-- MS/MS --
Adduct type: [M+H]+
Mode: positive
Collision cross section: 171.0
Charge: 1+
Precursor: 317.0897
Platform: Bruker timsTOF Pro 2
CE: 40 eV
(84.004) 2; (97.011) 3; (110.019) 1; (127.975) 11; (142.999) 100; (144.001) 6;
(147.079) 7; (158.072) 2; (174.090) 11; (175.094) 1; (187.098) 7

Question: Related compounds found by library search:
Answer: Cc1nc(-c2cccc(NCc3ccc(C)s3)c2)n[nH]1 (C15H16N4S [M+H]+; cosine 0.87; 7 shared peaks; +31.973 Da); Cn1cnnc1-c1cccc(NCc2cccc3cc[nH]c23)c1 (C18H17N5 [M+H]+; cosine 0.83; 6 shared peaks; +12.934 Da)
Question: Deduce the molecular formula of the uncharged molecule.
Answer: C15H16N4S2
Question: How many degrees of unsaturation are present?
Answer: 10
Question: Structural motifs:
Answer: aniline nitrogen; thioether; benzene ring; thiophene
Question: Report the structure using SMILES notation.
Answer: CSc1ccc(CNc2cccc(-c3n[nH]c(C)n3)c2)s1
